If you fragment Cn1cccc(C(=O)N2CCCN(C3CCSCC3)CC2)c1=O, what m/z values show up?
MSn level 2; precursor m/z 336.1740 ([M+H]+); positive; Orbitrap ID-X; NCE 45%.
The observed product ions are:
# LARGE
136.039 [C7H6NO2+]	193.097 [C10H13N2O2+]
# MEDIUM
101.042 [C5H9S+]	158.100 [C8H16NS+]	165.066 [C8H9N2O2+]	179.081 [C9H11N2O2+]	236.139 [C12H18N3O2+]	248.119	336.174 [C17H26N3O2S+]
# SMALL
58.995 [C2H3S+]	98.096 [C6H12N+]	138.055 [C7H8NO2+]	156.084 [C8H14NS+]
